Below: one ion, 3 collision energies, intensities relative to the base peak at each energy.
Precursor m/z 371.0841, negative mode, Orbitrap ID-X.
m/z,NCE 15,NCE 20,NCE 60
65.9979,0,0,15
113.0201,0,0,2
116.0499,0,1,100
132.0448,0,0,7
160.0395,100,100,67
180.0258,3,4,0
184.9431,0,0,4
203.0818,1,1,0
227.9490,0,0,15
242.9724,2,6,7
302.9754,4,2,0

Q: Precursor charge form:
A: [M-H]-
Q: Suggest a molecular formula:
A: C19H14F2N2O4
Q: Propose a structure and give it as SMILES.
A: O=C(CNC(=O)c1ccccc1)OCc1cc(-c2ccc(F)cc2F)on1
